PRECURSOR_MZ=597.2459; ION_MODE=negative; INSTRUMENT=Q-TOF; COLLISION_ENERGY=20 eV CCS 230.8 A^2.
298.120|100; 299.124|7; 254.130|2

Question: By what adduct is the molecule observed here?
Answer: [2M-H]-
Question: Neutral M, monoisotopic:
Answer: 299.1270
Question: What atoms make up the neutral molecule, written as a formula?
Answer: C16H17N3O3
Question: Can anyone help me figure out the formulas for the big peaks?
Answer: 298.120 C16H16N3O3-
Question: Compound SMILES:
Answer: CC1CCC(C(=O)O)CN1C(=O)c1ccc2nccnc2c1
